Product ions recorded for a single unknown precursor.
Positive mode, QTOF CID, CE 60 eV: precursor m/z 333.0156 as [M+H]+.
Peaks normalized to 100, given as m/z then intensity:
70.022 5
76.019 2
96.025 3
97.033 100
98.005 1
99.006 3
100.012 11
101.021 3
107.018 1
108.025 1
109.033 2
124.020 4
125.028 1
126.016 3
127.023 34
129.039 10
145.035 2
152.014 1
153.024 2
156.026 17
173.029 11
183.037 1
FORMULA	C12H7F3N2O4S
SMILES	O=C(O)c1cc(NS(=O)(=O)c2cncc(F)c2)c(F)cc1F
NAME	2,4-difluoro-5-(5-fluoropyridine-3-sulfonamido)benzoic acid
